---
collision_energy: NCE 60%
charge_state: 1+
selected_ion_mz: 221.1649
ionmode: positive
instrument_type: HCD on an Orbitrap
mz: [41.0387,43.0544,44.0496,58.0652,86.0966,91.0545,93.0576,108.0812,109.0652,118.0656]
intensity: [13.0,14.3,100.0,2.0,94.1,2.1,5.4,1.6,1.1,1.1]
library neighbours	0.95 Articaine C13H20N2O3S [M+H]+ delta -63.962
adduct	[M+H]+
candidate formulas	C13H20N2O (+0.3 ppm), C10H21FN2O2 (-4.9 ppm)
formula	C13H20N2O
class	Organic acids and derivatives > Carboxylic acids and derivatives > Amino acids, peptides, and analogues
smiles	CCCNC(C)C(=O)Nc1ccccc1C
name	prilocaine
